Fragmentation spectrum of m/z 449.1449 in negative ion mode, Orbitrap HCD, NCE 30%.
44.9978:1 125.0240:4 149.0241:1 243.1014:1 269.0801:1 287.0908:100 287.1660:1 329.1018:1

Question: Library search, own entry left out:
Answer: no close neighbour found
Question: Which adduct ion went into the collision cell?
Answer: [M-H]-
Question: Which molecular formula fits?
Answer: C22H26O10
Question: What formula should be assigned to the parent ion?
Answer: C22H25O10-
Question: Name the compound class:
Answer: Flavonoid glycosides
Question: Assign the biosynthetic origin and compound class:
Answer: Shikimates and Phenylpropanoids > Flavonoids
Question: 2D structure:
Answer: c1(C(=O)CCc2ccc(O)cc2)c(O)cc(OC)cc1OC1OC(CO)C(O)C(O)C1O
Question: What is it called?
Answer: Asebotin
